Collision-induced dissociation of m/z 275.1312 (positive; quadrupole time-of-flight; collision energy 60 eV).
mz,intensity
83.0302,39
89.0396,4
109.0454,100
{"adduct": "[M+H]+", "formula": "C14H15FN4O", "fragments": "109.0454 C7H6F+", "diagnostic_ions": "109.0454 = fluorobenzyl", "rdbe": "9", "smiles": "c1(CN(C(=O)Cn2ccnn2)C2CC2)ccc(F)cc1"}
